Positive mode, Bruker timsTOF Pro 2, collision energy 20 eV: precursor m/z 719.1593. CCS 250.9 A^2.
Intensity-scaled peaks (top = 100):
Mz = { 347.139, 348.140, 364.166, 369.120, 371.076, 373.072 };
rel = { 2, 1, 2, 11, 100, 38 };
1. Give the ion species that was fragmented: [2M+Na]+
2. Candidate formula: C15H16ClF3N2O2
3. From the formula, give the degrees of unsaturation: 7
